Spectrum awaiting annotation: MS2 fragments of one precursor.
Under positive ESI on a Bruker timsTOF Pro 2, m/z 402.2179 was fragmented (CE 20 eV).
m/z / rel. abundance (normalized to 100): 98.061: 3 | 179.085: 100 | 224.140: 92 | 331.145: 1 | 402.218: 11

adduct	[M+H]+
neutral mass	401.2097
precursor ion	C17H32N5O4S+
fragments	224.140 C11H18N3O2+; 98.061 C5H8NO+
formula	C17H31N5O4S
rdbe	5
groups	sulfonamide, urea, piperidine, pyrrolidine
smiles	CS(=O)(=O)NC1CCCN(C(=O)NC2CCCN(C(=O)N3CCCC3)C2)C1
name	3-methanesulfonamido-N-[1-(pyrrolidine-1-carbonyl)piperidin-3-yl]piperidine-1-carboxamide
